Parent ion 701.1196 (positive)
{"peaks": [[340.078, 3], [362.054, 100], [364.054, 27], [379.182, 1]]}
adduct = [2M+Na]+
formula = C14H15Cl2N5O
precursor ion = C28H30Cl4N10NaO2+
fragments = 362.054 C14H15Cl2N5NaO+
instrument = Bruker timsTOF Pro 2
collision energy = 20 eV
ccs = 265.8
